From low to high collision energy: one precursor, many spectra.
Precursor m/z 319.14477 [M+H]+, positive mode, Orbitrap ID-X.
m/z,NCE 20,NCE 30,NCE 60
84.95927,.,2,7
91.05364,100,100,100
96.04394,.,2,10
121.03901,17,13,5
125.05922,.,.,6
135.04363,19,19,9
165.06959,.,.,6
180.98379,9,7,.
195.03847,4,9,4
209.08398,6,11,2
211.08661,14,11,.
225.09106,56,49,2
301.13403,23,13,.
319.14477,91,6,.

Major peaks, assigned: 301.13403 C20H17N2O+, 225.09106 C15H13O2+, 211.08661 C13H11N2O+, 209.08398 C14H11NO+, 135.04363 C8H7O2+, 121.03901 C6H5N2O+, 91.05364 C7H7+
Formula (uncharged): C20H18N2O2
Proposed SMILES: COc1cccc(C(=O)N(Cc2ccccc2)c2ccccn2)c1
